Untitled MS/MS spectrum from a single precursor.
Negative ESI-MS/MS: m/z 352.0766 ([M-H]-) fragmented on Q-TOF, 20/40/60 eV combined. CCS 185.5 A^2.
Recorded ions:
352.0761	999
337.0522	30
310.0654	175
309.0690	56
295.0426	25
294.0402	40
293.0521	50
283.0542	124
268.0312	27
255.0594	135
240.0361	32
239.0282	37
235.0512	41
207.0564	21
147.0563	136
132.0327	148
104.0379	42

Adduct [M-H]- -> M = 352.0766 + 1.0073 = 353.0839 Da
Accurate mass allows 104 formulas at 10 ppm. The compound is C18H15N3O3S (+1.3 ppm, 13 rings plus double bonds).
Subformula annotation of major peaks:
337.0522 C17H11N3O3S-, loss of a methyl radical (CH3)
310.0654 C16H12N3O2S-, loss of C2H2O
309.0690 C17H13N2O2S-, loss of isocyanic acid (CHNO)
293.0521 C17H11NO2S-, loss of CH3N2O
283.0542 C15H11N2O2S-, loss of C3H3NO
255.0594 C14H11N2OS-, loss of C4H3NO2
Fragmentation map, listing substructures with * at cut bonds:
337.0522 *Oc1cccc(Nc2nc(-c3ccc4c(c3)NC(=O)CO4)cs2)c1
310.0654 *Nc1cc(-c2csc(Nc3cccc(OC)c3)n2)ccc1O*
309.0690 *COc1ccc(-c2csc(Nc3cccc(OC)c3)n2)cc1*
The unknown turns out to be 6-{2-[(3-methoxyphenyl)amino]-1,3-thiazol-4-yl}-3,4-dihydro-2H-1,4-benzoxazin-3-one; its formula is C18H15N3O3S and its SMILES is COc1cccc(Nc2nc(-c3ccc4c(c3)NC(=O)CO4)cs2)c1.
